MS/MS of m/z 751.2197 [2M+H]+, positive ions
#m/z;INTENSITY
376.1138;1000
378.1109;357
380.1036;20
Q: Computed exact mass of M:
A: 375.1060
Q: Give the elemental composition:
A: C20H22ClNO2S
Q: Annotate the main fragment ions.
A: 376.1138 C20H23ClNO2S+
Q: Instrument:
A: Bruker timsTOF Pro 2
Q: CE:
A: 20 eV
Q: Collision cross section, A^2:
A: 273.5
